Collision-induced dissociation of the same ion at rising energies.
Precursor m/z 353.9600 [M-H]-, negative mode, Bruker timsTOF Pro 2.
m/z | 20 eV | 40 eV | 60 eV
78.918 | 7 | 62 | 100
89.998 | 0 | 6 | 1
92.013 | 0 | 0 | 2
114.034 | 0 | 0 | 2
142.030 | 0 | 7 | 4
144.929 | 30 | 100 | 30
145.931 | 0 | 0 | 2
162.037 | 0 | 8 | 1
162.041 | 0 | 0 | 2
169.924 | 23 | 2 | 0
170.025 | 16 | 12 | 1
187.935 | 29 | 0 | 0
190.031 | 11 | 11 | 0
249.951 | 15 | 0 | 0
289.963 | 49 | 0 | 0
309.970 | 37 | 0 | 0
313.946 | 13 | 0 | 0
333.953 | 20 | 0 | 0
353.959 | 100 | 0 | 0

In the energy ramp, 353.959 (C11H8BrF3NO4-) starts as the base peak and 78.918 (Br-) ends as it.
Q: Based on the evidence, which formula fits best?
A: C11H9BrF3NO4
Q: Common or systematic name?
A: (3S,4S)-1-(3-bromofuran-2-carbonyl)-4-(trifluoromethyl)pyrrolidine-3-carboxylic acid
Q: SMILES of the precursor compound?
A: O=C(O)C1CN(C(=O)c2occc2Br)CC1C(F)(F)F
